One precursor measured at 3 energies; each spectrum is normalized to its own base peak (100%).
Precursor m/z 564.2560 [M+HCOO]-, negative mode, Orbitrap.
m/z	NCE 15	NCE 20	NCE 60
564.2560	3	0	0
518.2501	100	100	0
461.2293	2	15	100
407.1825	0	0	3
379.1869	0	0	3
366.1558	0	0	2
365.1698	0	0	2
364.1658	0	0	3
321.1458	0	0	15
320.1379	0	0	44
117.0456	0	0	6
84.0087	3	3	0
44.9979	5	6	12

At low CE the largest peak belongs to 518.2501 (C27H32N7O4-); by high CE, 461.2293 (C25H29N6O3-) is largest.
{"fragments": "518.2501 C27H32N7O4-; 461.2293 C25H29N6O3-; 44.9979 CHO2-", "formula": "C27H33N7O4", "class": "Benzene and substituted derivatives / N-phenylureas", "smiles": "CNC(=O)Nc1ccc(-c2nc(N3CC4CCC(C3)O4)c3cnn(C4CCC5(CC4)OCCO5)c3n2)cc1"}
